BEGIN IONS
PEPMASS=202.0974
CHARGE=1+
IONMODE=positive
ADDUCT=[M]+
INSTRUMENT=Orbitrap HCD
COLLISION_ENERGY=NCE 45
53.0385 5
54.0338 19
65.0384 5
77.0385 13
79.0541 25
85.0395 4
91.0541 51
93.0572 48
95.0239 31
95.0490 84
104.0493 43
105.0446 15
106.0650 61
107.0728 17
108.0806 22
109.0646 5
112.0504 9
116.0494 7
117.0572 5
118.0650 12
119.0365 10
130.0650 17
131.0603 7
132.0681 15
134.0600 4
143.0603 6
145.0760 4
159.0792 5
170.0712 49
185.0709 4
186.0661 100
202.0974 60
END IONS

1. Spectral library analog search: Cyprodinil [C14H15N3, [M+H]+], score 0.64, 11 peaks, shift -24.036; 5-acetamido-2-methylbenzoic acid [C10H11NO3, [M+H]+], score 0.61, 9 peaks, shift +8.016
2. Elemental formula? C11H12N3O+
3. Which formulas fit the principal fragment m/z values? 186.0661 C10H8N3O+, 170.0712 C10H8N3+, 159.0792 C9H9N3+, 143.0603 C9H7N2+, 112.0504 C4H6N3O+, 95.0239 C4H3N2O+, 79.0541 C6H7+, 77.0385 C6H5+
4. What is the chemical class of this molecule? Pyridazines and derivatives
5. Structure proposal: COc1cc(N)cn[n+]1-c1ccccc1
6. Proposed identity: amezinium
